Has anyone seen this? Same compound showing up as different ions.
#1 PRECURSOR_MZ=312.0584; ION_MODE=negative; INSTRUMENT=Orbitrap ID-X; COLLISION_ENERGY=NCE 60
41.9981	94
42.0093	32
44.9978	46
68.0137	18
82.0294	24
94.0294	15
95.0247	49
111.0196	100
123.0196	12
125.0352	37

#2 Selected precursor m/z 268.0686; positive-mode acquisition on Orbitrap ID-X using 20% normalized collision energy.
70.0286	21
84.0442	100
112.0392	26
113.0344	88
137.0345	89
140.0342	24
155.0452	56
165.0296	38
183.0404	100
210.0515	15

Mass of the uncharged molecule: 267.0602 from 312.0584 as [M+HCOO]-; 267.0613 from 268.0686 as [M+H]+.
formula: C9H9N5O5
fragments: from the [M+H]+ precursor, 183.0404 C7H7N2O4+, 165.0296 C7H5N2O3+, 155.0452 C6H7N2O3+, 137.0345 C6H5N2O2+, 113.0344 C4H5N2O2+
smiles: N(=[N+]=[N-])C1(CO)OC2C(Oc3nc(=O)ccn32)C1O
